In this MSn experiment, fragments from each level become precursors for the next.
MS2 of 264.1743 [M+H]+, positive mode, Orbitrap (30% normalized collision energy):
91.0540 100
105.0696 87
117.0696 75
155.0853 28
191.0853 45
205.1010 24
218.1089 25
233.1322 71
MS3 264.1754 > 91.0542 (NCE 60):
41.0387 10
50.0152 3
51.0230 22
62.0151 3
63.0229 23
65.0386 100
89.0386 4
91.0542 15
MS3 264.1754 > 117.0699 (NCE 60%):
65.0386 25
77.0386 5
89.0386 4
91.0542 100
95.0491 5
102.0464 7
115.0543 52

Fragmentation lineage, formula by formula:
C19H22N+ -(C12H15N)-> C7H7+
C19H22N+ -(C10H13N)-> C9H9+
formula: C19H21N
name: nortriptyline
smiles: CNCCC=C1c2ccccc2CCc2ccccc21
